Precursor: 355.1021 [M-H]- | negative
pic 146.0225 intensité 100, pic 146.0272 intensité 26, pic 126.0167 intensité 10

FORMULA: C15H15F3N4O3
SMILES: Cc1noc(C2OCCC2CNC(=O)c2ccncc2C(F)(F)F)n1
INSTRUMENT: Bruker timsTOF Pro 2
COLLISION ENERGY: 40 eV
CCS: 198.4
